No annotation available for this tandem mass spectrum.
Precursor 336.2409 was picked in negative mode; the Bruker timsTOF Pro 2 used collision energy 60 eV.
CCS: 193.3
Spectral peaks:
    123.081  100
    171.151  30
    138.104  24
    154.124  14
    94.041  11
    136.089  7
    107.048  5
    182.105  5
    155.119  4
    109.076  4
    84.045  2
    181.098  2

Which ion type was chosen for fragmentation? [M-H]-. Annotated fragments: 171.151 C9H19N2O-; 138.104 C7H12N3-; 123.081 C8H11O-. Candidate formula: C17H31N5O2. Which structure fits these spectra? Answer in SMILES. CCCc1cc(NC(=O)NC(C)(C)C(=O)NCC(C)(C)C)n(C)n1.
